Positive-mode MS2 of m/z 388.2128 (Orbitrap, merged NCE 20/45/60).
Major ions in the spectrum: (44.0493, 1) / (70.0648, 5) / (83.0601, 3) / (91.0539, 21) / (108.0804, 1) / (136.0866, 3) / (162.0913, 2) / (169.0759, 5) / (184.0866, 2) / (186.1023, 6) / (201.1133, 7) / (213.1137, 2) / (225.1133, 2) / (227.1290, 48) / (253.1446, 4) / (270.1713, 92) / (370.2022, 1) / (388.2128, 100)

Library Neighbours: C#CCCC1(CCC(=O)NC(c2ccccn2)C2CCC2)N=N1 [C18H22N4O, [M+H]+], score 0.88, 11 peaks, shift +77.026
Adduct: [M+H]+
Neutral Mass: 387.2059
Formula: C23H25N5O
Diagnostic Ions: 91.0539 = benzyl/tropylium
Smiles: N1(c2ccc(Nc3ccc(C)cc3)nn2)CCN(C(=O)Cc2ccccc2)CC1
